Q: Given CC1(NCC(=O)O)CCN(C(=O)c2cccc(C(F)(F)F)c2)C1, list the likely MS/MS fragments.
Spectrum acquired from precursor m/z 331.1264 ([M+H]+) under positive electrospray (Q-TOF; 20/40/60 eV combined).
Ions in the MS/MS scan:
145.026 : 67; 173.021 : 100; 256.095 : 45;
331.127 : 10
